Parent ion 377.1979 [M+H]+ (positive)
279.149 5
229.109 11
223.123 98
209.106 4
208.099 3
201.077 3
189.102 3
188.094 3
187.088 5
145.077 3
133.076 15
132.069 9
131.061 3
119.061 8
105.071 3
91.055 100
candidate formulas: C22H24N4O2 (+1.9 ppm), C21H28O6 (+5.4 ppm), C17H30FN2O4P (-5.6 ppm); 70 CHNOPSFCl formulas within 10 ppm
formula: C22H24N4O2
precursor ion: C22H25N4O2+
groups: lactam, aniline nitrogen, benzene ring
smiles: CCc1nc(CN2CC(C)C(=O)N(Cc3ccccc3)c3ccccc32)no1
instrument: Bruker timsTOF Pro 2
collision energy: 40 eV
ccs: 182.5
